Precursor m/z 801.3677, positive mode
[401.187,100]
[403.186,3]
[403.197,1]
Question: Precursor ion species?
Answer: [2M+H]+
Question: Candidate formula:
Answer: C22H25FN2O4
Question: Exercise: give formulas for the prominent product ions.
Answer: 401.187 C22H26FN2O4+
Question: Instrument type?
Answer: Bruker timsTOF Pro 2
Question: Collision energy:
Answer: 20 eV
Question: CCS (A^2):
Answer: 282.4
